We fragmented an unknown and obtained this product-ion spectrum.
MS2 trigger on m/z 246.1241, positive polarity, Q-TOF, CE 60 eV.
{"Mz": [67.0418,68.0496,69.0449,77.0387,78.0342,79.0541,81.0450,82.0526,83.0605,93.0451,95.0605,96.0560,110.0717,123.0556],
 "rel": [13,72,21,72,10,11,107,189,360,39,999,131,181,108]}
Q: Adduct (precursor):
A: [M+H]+
Q: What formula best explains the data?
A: C13H15N3O2
Q: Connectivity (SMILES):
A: Cn1nccc1CNC(=O)COc1ccccc1
